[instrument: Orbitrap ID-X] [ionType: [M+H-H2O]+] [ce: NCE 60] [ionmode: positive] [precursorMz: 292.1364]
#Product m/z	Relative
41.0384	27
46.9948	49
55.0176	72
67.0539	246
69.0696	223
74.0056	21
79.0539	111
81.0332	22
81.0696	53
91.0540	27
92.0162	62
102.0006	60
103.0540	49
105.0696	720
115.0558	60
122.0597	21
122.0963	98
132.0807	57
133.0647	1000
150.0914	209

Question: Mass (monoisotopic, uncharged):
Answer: 309.1399
Question: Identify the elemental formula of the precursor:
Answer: C16H22NO2S+
Question: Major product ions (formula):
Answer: 150.0914 C9H12NO+; 133.0647 C9H9O+; 122.0963 C8H12N+; 105.0696 C8H9+; 79.0539 C6H7+; 69.0696 C5H9+; 67.0539 C5H7+; 55.0176 C3H3O+
Question: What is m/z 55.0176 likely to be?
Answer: C3H3O+
Question: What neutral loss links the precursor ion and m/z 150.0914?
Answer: C7H10OS
Question: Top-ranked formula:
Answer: C16H23NO3S
Question: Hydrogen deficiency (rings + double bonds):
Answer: 6
Question: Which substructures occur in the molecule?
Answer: amide; alcohol; thioether; furan
Question: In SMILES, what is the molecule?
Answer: O=C(CSC1CCCC1)NCC1(O)CCCc2occc21
Question: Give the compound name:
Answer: 2-(cyclopentylsulfanyl)-N-[(4-hydroxy-4,5,6,7-tetrahydro-1-benzofuran-4-yl)methyl]acetamide
